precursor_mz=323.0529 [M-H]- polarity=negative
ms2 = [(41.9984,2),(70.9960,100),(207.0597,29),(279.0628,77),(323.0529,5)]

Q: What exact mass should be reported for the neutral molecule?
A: 324.0602
Q: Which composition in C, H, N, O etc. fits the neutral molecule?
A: C14H16N2O3S2
Q: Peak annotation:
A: 279.0628 C13H15N2OS2-
Q: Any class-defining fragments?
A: 41.9984 = cyanate
Q: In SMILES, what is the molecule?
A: CCc1sc(C(=O)NCc2nc(C)c(C(=O)O)s2)cc1C
Q: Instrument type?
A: Orbitrap ID-X
Q: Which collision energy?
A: stepped or merged NCE 15/20/60
